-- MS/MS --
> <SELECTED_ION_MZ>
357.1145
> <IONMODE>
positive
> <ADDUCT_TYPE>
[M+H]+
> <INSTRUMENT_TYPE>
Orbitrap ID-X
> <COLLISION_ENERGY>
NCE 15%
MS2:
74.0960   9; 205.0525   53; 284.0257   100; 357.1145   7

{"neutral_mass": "356.1074", "formula": "C15H21ClN4O2S", "fragments": "284.0257 C11H11ClN3O2S+; 205.0525 C11H10ClN2+; 74.0960 C4H12N+", "neutral_losses": "C4H11N (diethylamine) to 284.0257", "smiles": "CCN(CC)S(=O)(=O)NC(c1ccc(Cl)cc1)c1nccn1C"}
